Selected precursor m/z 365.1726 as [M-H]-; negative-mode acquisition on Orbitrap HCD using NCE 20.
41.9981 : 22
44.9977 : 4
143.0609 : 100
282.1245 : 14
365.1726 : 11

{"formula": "C19H22N6O2", "diagnostic_ions": "41.9981 = cyanate", "smiles": "Cn1ncnc1C(=O)NC1CC(Cn2ccnc2-c2ccccc2)CC1O"}
